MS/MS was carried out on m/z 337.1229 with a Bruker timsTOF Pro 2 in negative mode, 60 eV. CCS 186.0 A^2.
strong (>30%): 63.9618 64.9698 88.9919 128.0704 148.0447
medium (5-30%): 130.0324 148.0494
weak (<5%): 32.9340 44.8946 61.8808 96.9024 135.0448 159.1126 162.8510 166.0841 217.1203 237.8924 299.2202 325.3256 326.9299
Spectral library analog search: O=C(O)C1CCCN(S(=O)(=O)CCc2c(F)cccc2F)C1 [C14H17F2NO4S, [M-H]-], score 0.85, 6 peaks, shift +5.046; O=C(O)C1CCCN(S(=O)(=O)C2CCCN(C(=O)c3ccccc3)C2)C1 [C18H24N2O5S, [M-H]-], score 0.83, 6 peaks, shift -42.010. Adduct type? [M-H]-. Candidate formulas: C16H22N2O4S (+0.4 ppm), C9H19FN8O3S (+5.0 ppm), C14H19FN6OS (-6.9 ppm); 66 CHNOPSFCl formulas within 10 ppm. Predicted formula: C16H22N2O4S. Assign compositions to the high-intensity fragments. 148.0447 C5H10NO2S-, 130.0324 C5H8NOS-, 128.0704 C6H10NO2-, 64.9698 HO2S-, 63.9618 O2S-. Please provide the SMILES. CC1CN(S(=O)(=O)N2CCCC(C(=O)O)C2)Cc2ccccc21. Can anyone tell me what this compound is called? 1-[(4-methyl-1,2,3,4-tetrahydroisoquinolin-2-yl)sulfonyl]piperidine-3-carboxylic acid.
